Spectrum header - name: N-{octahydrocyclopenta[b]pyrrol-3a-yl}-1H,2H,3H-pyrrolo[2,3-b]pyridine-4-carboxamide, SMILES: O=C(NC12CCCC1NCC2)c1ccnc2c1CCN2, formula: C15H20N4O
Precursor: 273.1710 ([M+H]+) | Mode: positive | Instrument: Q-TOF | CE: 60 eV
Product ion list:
m/z	65.0388	68.0510	77.0387	81.0568	81.0700	82.0654	92.0498	95.0749	104.0500	105.0549	110.0969	118.0525	119.0614	121.0761	129.0444	146.0735
RA	4	4	11	3	12	51	76	4	4	3	25	11	100	10	3	8
assignment	C5H5+	C4H6N+	C6H5+	C5H7N+	C6H9+	C5H8N+	C6H6N+	C6H9N+	C7H6N+	-	C7H12N+	C7H6N2+	C7H7N2+	C7H9N2+	C8H5N2+	C8H8N3+
Collision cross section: 168.4
